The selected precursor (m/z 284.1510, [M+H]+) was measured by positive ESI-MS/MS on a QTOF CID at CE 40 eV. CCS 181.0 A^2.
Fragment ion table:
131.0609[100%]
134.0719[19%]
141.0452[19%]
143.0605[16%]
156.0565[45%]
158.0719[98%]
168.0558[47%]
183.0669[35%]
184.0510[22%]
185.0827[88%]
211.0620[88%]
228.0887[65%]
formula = C15H17N5O
rdbe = 10
groups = amide, aniline nitrogen, nitrile, benzene ring, pyrazole
smiles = CC(C)(C)NC(=O)c1ccc(-n2ncc(C#N)c2N)cc1
